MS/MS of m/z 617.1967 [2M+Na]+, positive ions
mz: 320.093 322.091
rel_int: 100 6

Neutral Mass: 297.1035
Formula: C14H19NO4S
Fragments: 320.093 C14H19NNaO4S+
Instrument: Bruker timsTOF Pro 2
Collision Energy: 20 eV
Ccs: 238.6
